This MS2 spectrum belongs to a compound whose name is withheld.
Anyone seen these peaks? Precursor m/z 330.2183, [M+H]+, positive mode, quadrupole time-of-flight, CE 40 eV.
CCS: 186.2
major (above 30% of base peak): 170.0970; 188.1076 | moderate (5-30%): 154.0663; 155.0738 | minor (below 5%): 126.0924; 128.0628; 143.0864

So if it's [M+H]+, the molecule itself is 330.2183 - 1.0073 = 329.2110 Da.
Formula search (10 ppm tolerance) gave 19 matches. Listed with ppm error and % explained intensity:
C19H27N3O2 +2.1 ppm, 100%
C9H25F2N9O2 +3.3 ppm, 88%
C14H25F2N7 -8.9 ppm, 94%
Second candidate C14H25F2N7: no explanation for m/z 126.0924. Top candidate C19H27N3O2: C7H12NO+.
C19H27N3O2 was retained as the molecular formula: +2.1 ppm, RDBE 8, best fragment agreement.
Given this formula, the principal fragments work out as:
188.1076 C12H14NO+, loss of C7H14N2O
170.0970 C12H12N+, loss of C7H16N2O2
155.0738 C11H9N+, loss of C8H19N2O2
154.0663 C11H8N+, loss of C8H20N2O2
143.0864 C11H11+, loss of C8H17N3O2
Verdict: Cc1ccc(N2CCCC2)c(C(=O)NC2CCC(=O)NC2(C)C)c1 (formula C19H27N3O2).
